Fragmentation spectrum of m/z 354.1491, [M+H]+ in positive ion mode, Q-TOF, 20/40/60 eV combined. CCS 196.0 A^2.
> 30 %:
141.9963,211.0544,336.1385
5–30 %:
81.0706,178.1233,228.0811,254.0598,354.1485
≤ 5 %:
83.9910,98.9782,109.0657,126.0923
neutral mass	353.1409
fragments	336.1385 C16H22N3O3S+; 228.0811 C9H14N3O2S+; 211.0544 C9H11N2O2S+; 141.9963 C5H4NO2S+; 81.0706 C6H9+
neutral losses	H2O (water) to 336.1385
formula	C16H23N3O4S
groups	amide, alcohol, methoxy
smiles	C1(NC(=O)c2cc(OC)ns2)CC(NC(=O)C2CCCCC2O)C1
